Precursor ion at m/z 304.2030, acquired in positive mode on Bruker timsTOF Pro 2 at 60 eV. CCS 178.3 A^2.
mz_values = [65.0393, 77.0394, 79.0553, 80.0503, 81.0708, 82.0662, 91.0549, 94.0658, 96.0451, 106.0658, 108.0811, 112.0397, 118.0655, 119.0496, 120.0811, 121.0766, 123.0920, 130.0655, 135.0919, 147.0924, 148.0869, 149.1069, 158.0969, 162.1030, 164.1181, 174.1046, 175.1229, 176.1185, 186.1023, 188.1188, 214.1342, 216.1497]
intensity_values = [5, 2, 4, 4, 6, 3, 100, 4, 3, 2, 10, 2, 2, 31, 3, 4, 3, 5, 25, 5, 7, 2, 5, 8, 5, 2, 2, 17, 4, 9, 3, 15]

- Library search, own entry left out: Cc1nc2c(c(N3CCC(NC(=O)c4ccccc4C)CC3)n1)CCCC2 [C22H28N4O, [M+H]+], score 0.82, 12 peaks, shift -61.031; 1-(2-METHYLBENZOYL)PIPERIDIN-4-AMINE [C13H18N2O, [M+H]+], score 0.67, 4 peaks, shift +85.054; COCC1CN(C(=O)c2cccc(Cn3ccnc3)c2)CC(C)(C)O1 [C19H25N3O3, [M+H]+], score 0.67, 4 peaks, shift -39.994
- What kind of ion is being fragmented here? [M+H]+
- Based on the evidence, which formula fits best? C17H25N3O2
- Formula, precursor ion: C17H26N3O2+
- Which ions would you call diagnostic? 91.0549 = benzyl/tropylium
- Number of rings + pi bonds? 7
- Key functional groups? amide, primary amine, tertiary amine, benzene ring, morpholine, pyrrolidine
- Translate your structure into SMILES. c1cc(CN2CCOCC2)cc(C(=O)N2CCC(CN)C2)c1
